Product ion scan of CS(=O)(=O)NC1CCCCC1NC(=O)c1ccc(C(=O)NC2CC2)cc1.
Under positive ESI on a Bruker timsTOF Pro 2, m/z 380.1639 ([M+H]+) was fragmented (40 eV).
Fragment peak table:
#Product m/z	int	Ion
104.026	0.12
115.054	0.06
132.021	0.09
132.081	0.04	C9H10N+
133.065	0.04
143.050	0.03	C10H7O+
145.053	0.04	C9H7NO+
148.040	0.04	C8H6NO2+
160.076	0.40	C10H10NO+
188.071	1.00	C11H10NO2+
205.096	0.03	C11H13N2O2+
323.106	0.12	C15H19N2O4S+
